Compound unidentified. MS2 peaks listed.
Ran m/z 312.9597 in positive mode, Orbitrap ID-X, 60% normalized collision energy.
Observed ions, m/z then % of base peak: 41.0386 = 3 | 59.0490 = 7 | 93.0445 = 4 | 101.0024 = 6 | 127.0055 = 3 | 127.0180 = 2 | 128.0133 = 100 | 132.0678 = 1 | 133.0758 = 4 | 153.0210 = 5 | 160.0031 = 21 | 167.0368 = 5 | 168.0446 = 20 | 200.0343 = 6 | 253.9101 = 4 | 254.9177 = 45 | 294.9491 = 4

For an [M+H]+ ion, the uncharged species has mass 312.9597 - 1.0073 = 311.9524 Da.
The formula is C8H10ClIN2O (-0.7 ppm, RDBE 4).
What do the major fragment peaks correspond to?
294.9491 C8H9ClIN2+, loss of water (H2O)
254.9177 C5H5ClIN2+, loss of C3H6O
168.0446 C8H9ClN2+, loss of H2IO
167.0368 C8H8ClN2+, loss of H3IO
153.0210 C7H6ClN2+, loss of CH5IO
133.0758 C8H9N2+, loss of ClH2IO
93.0445 C5H5N2+, loss of C3H6ClIO
59.0490 C3H7O+, loss of C5H4ClIN2
41.0386 C3H5+, loss of C5H6ClIN2O
It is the C8H10ClIN2O compound drawn as Clc1cnc(NC(C)CO)cc1I.
